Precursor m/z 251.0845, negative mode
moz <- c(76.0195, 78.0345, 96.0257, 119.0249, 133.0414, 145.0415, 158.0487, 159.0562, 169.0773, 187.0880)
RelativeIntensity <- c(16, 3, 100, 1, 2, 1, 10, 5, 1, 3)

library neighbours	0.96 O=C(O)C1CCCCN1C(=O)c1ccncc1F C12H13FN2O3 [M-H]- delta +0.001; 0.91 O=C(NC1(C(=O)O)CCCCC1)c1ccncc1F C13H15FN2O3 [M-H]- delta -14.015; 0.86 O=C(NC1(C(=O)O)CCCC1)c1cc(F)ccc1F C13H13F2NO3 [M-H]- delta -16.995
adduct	[M-H]-
candidate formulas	C9H14F2N2O4 (-1.5 ppm), C7H17ClN6S (-2.4 ppm), C12H13FN2O3 (+3.0 ppm), C10H18FO4P (-3.6 ppm), C20H12 (-8.4 ppm); 19 CHNOPSFCl formulas within 10 ppm
formula	C12H13FN2O3
smiles	O=C(NC1(C(=O)O)CCCC1)c1ccncc1F
instrument	Bruker timsTOF Pro 2
collision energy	40 eV
